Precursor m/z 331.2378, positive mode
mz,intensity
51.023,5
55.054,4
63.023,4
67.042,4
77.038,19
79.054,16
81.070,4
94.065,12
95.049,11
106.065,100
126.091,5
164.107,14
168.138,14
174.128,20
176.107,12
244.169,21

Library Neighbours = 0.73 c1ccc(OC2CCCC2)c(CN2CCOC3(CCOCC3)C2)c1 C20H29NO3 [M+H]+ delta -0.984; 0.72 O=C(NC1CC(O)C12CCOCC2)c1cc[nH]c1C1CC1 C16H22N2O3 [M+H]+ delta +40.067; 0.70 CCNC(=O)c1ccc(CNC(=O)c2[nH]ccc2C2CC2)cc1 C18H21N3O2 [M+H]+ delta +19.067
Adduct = [M+H]+
Candidate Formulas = C20H30N2O2 (-0.6 ppm), C15H31ClN6 (+2.0 ppm), C13H30N8S (-2.7 ppm), C15H30F4N2O (+3.3 ppm); 7 CHNOPSFCl formulas within 5 ppm
Formula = C20H30N2O2
Precursor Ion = C20H31N2O2+
Fragments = 244.169 C16H22NO+; 174.128 C12H16N+; 106.065 C7H8N+
Diagnostic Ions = 77.038 = phenyl
Groups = amide; benzene ring
Smiles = CC(C)NC(=O)C1(c2ccc(NC(=O)C(C)C)cc2)CCCCC1
Instrument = Orbitrap ID-X, MSn scans merged into one pseudo-MS2
Collision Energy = merged NCE 20/30/40/60
